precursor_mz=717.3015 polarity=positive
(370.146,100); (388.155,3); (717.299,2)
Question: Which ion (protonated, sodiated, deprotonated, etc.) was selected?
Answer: [2M+Na]+
Question: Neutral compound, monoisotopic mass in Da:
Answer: 347.1555
Question: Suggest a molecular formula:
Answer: C19H25NO3S
Question: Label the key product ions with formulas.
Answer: 370.146 C19H25NNaO3S+
Question: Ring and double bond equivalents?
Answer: 8
Question: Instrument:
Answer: Bruker timsTOF Pro 2
Question: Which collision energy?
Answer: 20/40/60 eV combined
Question: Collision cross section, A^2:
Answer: 277.1
